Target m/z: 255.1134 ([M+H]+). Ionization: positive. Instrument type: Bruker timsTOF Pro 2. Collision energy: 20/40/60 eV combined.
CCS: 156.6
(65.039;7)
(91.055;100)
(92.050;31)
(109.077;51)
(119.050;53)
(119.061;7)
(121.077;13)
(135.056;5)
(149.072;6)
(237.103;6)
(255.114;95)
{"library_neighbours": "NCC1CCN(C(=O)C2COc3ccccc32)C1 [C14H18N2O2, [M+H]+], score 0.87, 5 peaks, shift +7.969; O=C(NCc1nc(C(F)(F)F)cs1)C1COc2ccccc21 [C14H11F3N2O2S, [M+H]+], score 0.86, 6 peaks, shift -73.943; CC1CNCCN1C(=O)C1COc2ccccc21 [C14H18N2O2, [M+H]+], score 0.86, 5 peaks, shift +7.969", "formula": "C15H14N2O2", "fragments": "119.050 C8H7O+; 109.077 C6H9N2+; 91.055 C7H7+", "diagnostic_ions": "91.055 = benzyl/tropylium", "rdbe": "10", "smiles": "Cc1cccc(NC(=O)C2COc3ccccc32)n1"}
